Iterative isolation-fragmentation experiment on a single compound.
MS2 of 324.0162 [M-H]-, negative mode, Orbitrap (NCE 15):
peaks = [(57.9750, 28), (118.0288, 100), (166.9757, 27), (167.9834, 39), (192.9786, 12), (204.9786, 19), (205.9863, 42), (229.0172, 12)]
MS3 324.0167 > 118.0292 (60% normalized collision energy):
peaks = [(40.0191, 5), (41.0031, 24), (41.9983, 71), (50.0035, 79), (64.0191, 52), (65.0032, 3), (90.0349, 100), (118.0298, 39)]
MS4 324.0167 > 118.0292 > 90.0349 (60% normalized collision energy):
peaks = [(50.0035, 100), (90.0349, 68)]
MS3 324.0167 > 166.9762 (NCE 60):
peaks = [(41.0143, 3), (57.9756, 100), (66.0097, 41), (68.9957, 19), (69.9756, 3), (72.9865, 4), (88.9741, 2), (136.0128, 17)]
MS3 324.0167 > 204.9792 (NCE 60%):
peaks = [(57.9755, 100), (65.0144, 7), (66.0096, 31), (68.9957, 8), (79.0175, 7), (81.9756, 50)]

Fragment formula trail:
C12H5F3N5OS- -(C5HF3N4S)-> C7H4NO- -(CO)-> C6H4N-
C12H5F3N5OS- -(C7H5NO)-> C5F3N4S-
- Composition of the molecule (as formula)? C12H6F3N5OS
- Please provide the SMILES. FC(F)(F)c1nnc2sc(Cc3noc4ccccc34)nn12
